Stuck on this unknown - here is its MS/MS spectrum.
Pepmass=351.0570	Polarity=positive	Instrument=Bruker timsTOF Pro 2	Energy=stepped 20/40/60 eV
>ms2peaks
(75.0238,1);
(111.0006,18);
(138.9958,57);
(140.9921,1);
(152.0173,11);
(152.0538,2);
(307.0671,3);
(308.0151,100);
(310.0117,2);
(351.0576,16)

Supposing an [M+H]+ ion, M works out to 351.0570 - 1.0073 = 350.0497 Da.
Mass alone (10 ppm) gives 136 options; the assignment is C16H15ClN2O3S, error +1.5 ppm, RDBE 10.
Proposed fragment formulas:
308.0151 C14H11ClNO3S+, loss of C2H5N
307.0671 C15H16ClN2OS+, loss of carbon dioxide (CO2)
152.0173 C7H6NOS+, loss of C9H10ClNO2
Fragment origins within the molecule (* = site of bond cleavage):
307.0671 *c1c(NC(=O)c2ccc(Cl)cc2)sc2c1CCN(C)C2
In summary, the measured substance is CN1CCc2c(sc(NC(=O)c3ccc(Cl)cc3)c2C(=O)O)C1, of composition C16H15ClN2O3S.
